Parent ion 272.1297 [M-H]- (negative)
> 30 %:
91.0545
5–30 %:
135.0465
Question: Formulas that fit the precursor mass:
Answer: C11H22F3NOS (-1.6 ppm), C16H19NO3 (+1.8 ppm), C13H20FNO4 (-2.4 ppm); 13 CHNOPSFCl formulas within 10 ppm
Question: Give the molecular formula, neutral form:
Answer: C16H19NO3
Question: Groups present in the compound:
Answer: carboxylic acid, amide, benzene ring
Question: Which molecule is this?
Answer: 3-{[({[1,1'-bi(cyclopropane)]-1-yl}methyl)carbamoyl]methyl}benzoic acid
Question: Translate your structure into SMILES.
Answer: C1CC1C1(CNC(=O)Cc2cccc(C(=O)O)c2)CC1
Question: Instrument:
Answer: Bruker timsTOF Pro 2
Question: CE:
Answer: 40 eV
